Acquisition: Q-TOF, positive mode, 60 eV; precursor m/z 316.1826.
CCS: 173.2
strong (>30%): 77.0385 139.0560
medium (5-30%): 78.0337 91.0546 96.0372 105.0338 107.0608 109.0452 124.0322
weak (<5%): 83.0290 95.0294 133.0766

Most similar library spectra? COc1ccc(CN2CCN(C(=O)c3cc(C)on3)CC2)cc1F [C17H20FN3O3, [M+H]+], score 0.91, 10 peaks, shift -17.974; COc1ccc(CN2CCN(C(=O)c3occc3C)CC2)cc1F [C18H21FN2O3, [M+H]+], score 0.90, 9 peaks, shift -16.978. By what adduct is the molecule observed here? [M+H]+. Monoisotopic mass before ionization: 315.1747. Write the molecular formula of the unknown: C18H22FN3O. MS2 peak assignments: 139.0560 C8H8FO+, 109.0452 C7H6F+, 107.0608 C6H7N2+, 105.0338 C7H5O+, 96.0372 C6H5F+, 91.0546 C7H7+, 78.0337 C5H4N+, 77.0385 C6H5+. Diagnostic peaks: 109.0452 = fluorobenzyl; 91.0546 = benzyl/tropylium; 77.0385 = phenyl. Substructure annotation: methoxy; secondary amine; benzene ring; pyridine; piperidine; aryl fluoride. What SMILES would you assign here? COc1ccc(CNC2CCN(c3ccccn3)CC2)cc1F.
